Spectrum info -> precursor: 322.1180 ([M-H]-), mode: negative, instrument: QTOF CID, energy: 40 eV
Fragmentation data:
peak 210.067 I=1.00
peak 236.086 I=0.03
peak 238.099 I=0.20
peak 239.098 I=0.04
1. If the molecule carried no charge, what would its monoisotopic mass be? 323.1245
2. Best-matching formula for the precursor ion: C16H15F3N3O-
3. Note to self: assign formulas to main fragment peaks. 238.099 C14H12N3O-, 210.067 C12H8N3O-
4. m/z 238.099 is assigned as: C14H12N3O-
5. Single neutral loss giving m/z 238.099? C2H3F3
6. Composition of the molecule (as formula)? C16H16F3N3O
7. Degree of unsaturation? 9
8. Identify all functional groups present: amide, benzene ring, imidazole, trifluoromethyl
9. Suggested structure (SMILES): C(F)(F)(F)CC(=O)Nc1cccc(-c2cn3c(n2)CCCC3)c1
